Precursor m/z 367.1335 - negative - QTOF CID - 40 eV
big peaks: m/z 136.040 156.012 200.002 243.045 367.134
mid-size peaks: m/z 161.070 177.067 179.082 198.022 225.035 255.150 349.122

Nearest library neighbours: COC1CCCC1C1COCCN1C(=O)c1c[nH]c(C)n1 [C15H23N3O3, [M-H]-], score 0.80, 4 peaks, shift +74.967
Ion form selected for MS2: [M-H]-
Neutral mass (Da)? 368.1406
Which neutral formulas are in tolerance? C17H24N2O5S (+0.5 ppm), C16H22FN4O3P (-1.6 ppm), C14H25FN2O6S (-2.6 ppm), C15H29O6PS (-4.0 ppm), C14H25ClF4O4 (+8.2 ppm); 100 CHNOPSFCl formulas within 10 ppm
What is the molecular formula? C17H24N2O5S
Major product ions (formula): 243.045 C9H11N2O4S-, 156.012 C6H6NO2S-, 136.040 C7H6NO2-
Give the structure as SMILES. NS(=O)(=O)c1ccc(C(=O)N2CCOCC2C2CCCCC2O)cc1
